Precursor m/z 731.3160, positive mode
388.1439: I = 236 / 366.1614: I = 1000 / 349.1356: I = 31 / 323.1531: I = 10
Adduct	[2M+H]+
Formula	C21H20FN3O2
Fragments	366.1614 C21H21FN3O2+
Rdbe	13
Instrument	Bruker timsTOF Pro 2
Collision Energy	20 eV
Ccs	263.5
